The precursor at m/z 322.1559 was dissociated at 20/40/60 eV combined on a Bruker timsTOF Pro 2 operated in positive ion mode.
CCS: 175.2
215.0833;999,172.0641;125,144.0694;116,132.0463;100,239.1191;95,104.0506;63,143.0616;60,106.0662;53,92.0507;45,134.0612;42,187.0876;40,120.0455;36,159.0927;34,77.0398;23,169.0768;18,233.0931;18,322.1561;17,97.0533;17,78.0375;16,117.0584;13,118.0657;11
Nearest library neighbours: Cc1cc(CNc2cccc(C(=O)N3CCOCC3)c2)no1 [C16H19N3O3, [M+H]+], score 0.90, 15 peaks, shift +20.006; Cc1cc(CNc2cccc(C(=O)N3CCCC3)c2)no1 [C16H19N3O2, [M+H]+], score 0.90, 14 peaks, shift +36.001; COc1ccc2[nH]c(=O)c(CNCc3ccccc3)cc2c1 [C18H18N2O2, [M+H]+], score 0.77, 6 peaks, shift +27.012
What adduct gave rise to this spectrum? [M+H]+
Suggest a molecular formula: C19H19N3O2
Deduce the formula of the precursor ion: C19H20N3O2+
Determine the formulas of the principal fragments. 215.0833 C12H11N2O2+; 172.0641 C10H8N2O+; 144.0694 C9H8N2+
Which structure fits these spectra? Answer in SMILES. Cc1cc(CNc2cccc(C(=O)N(C)c3ccccc3)c2)no1
